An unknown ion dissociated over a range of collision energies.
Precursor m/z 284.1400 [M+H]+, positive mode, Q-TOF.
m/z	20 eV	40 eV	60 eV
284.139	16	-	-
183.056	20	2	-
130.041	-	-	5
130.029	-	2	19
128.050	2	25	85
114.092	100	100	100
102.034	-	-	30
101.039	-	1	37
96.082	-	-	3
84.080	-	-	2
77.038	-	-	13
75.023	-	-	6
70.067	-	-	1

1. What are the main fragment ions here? 183.056 C11H7N2O+, 128.050 C9H6N+, 114.092 C6H12NO+, 102.034 C7H4N+, 77.038 C6H5+
2. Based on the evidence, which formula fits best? C16H17N3O2
3. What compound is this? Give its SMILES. CC1COCCN1Cc1ncc(-c2ccc(C#N)cc2)o1
4. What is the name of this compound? 4-(2-{[(3R)-3-methylmorpholin-4-yl]methyl}-1,3-oxazol-5-yl)benzonitrile
